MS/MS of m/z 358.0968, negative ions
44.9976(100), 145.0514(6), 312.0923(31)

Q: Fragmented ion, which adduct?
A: [M+HCOO]-
Q: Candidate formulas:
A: C10H15F4N5S (+0.5 ppm), C9H17ClF5N3O (+1.8 ppm), C15H15N5OS (-3.6 ppm), C8H20N5O4PS (+3.9 ppm); 24 CHNOPSFCl formulas within 5 ppm
Q: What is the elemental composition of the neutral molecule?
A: C15H15N5OS
Q: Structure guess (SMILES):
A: O=C(Cc1ccsc1)NCCn1ccc(-c2cnccn2)n1
Q: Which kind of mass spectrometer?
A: Orbitrap ID-X
Q: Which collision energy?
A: NCE 15
